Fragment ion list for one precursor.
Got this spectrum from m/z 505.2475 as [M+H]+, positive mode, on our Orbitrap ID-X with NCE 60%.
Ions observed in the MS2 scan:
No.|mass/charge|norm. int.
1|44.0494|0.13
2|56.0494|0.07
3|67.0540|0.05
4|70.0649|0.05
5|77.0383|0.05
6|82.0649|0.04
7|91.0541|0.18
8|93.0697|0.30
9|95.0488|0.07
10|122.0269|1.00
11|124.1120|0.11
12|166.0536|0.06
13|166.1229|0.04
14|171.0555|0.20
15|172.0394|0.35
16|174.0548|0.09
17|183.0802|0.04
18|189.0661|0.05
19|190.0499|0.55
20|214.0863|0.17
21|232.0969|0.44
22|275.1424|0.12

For [M+H]+ the neutral molecule weighs 505.2475 - 1.0073 = 504.2402.
Taking C25H36N4O5S from the 125 candidates at 5 ppm (-0.8 ppm error, RDBE 10).
Identify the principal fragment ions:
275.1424 C12H23N2O3S+, loss of C13H14N2O2
214.0863 C13H12NO2+, loss of C12H25N3O3S
172.0394 C10H6NO2+, loss of C15H31N3O3S
171.0555 C10H7N2O+, loss of C15H30N2O4S
124.1120 C8H14N+, loss of C17H23N3O5S
122.0269 C3H8NO2S+, loss of C22H29N3O3
93.0697 C7H9+, loss of C18H28N4O5S
91.0541 C7H7+, loss of C18H30N4O5S
44.0494 C2H6N+, loss of C23H31N3O5S
Substructure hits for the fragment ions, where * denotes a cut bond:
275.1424 *C1CC2CCC(C1)N2CC(O)CN(C)S(C)(=O)=O
214.0863 *C(=O)c1cc2ccccc2n(C(C)C)c1=O
172.0394 *C(=O)c1cc2ccccc2n(*)c1=O
124.1120 *CN1C2CCC1CC(*)C2
These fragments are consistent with Velusetrag, C25H36N4O5S (CC(C)n1c(=O)c(C(=O)NC2CC3CCC(C2)N3CC(O)CN(C)S(C)(=O)=O)cc2ccccc21).
